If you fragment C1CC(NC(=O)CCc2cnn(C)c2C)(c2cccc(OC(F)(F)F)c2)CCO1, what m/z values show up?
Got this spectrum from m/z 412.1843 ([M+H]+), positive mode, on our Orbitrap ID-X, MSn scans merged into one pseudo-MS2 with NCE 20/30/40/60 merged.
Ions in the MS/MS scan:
{"mzs": [56.0495,109.0759,151.0866,168.1134,175.0366,215.0680,245.0789,412.1850], "intensities": [7,71,8,100,16,8,13,7], "ion": ["C3H6N+","C6H9N2+","C8H11N2O+","C8H14N3O+","C8H6F3O+","C11H10F3O+","C12H12F3O2+","C20H25F3N3O3+"]}
